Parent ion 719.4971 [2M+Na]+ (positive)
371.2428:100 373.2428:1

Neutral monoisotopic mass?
348.2525
Deduce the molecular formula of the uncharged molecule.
C19H32N4O2
Which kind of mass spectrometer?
Bruker timsTOF Pro 2
Collision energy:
20 eV
CCS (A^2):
277.6
